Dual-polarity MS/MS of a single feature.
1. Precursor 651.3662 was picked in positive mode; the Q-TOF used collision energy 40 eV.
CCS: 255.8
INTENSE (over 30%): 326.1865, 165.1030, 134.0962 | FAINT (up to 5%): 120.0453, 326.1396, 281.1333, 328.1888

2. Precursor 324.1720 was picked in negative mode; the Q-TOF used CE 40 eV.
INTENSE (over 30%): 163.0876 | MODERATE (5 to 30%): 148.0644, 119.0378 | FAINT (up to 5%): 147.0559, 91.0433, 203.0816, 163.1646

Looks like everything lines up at 325.1795 from 651.3662 as [2M+H]+, 325.1793 from 324.1720 as [M-H]- neutral.
{"formula": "C19H23N3O2", "fragments": "from the [2M+H]+ precursor, 326.1865 C19H24N3O2+; 165.1030 C9H13N2O+; 134.0962 C9H12N+; 120.0453 C7H6NO+", "smiles": "CCc1ccccc1NCC(=O)Nc1ccc(C(=O)N(C)C)cc1", "name": "4-{2-[(2-ethylphenyl)amino]acetamido}-N,N-dimethylbenzamide"}
